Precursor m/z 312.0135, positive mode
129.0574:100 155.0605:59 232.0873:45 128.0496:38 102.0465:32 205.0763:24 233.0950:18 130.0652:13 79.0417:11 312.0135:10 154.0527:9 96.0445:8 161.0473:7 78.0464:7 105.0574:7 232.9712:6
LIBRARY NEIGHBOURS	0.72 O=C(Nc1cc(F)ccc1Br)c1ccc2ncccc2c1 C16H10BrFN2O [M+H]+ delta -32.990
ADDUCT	[M+H]+
FORMULA	C15H10BrN3
SMILES	Brc1cc(-c2ccccn2)nc(-c2ccccn2)c1
NAME	4'-Bromo-2,2':6',2''-terpyridine
INSTRUMENT	Orbitrap ID-X
COLLISION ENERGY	NCE 75
